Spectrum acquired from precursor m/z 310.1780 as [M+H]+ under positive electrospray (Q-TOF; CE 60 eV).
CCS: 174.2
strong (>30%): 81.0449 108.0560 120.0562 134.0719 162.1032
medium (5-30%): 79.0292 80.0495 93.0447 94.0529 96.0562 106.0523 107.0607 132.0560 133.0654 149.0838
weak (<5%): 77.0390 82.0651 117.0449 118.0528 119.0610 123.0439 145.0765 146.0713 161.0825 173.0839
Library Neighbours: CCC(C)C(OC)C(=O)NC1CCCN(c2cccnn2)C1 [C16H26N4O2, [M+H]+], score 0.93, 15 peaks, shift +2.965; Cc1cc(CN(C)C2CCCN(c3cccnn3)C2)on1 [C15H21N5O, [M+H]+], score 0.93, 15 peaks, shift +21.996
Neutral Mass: 309.1702
Candidate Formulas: C18H22F3N (+0.9 ppm), C16H19N7 (+1.7 ppm), C11H25FN5O2P (-7.3 ppm); 22 CHNOPSFCl formulas within 10 ppm
Formula: C16H19N7
Smiles: Cc1nnc(NCC2CCCN2c2cccnn2)c(C#N)c1C
